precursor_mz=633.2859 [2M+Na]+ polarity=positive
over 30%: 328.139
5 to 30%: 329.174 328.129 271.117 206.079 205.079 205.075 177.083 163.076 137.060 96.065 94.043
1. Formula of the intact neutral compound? C14H19N5O3
2. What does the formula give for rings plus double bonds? 8
3. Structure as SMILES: COC1CC(c2nc(C)no2)N(C(=O)C(C)n2cccn2)C1
4. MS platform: Bruker timsTOF Pro 2
5. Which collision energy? 60 eV
6. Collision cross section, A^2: 238.9
